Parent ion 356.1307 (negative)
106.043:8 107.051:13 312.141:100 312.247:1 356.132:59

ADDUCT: [M-H]-
FORMULA: C20H20FNO4
NEUTRAL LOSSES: CO2 (carbon dioxide) to 312.141
NAME: 3-fluoro-4-[4-(4-methylphenoxy)piperidine-1-carbonyl]benzoic acid
SMILES: Cc1ccc(OC2CCN(C(=O)c3ccc(C(=O)O)cc3F)CC2)cc1
INSTRUMENT: Bruker timsTOF Pro 2
COLLISION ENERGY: 20 eV
CCS: 202.4
